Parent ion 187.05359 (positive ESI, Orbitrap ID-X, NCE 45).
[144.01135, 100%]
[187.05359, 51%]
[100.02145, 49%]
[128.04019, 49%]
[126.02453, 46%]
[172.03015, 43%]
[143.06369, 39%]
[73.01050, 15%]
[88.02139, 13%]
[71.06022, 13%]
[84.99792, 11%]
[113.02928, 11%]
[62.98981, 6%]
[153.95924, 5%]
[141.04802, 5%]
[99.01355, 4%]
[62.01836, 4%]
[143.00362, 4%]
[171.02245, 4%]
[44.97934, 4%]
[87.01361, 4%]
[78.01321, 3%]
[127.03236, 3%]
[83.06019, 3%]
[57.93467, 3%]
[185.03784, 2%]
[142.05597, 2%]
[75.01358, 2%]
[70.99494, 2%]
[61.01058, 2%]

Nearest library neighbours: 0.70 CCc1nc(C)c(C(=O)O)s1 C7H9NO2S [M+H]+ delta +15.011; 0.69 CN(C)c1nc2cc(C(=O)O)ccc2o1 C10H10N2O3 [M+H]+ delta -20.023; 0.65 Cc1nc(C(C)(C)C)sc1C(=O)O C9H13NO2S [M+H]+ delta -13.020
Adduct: [M+H]+
Which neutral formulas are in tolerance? C7H10N2O2S (+0.1 ppm), C5H4F2N6 (-1.3 ppm), C5H12FO4P (+3.2 ppm), C15H6 (-3.4 ppm); 6 CHNOPSFCl formulas within 5 ppm
Best-fit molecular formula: C7H10N2O2S
RDBE: 4
Substructures: carboxylic acid; thiazole
Best-matching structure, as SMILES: Cc1nc(N(C)C)sc1C(=O)O
